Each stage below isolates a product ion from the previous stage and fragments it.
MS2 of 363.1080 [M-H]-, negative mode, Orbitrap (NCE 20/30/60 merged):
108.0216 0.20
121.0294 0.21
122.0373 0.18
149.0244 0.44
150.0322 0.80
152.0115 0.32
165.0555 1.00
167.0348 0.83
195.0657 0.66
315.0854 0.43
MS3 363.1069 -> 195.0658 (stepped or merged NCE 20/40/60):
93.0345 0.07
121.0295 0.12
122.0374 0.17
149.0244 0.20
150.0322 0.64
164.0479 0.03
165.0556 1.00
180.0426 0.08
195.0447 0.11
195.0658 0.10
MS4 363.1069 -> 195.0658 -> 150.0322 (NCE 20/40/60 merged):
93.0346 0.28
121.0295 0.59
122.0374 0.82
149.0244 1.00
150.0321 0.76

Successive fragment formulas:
C18H19O8- -(C8H8O4)-> C10H11O4- -(C2H5O)-> C8H6O3-
1. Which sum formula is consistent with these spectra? C18H20O8
2. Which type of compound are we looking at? Benzene and substituted derivatives / Diphenylethers
3. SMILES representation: COc1cc(C(=O)O)ccc1Oc1ccc(C(O)C(O)CO)cc1OC
4. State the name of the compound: 3-methoxy-4-[2-methoxy-4-(1,2,3-trihydroxypropyl)phenoxy]benzoic acid
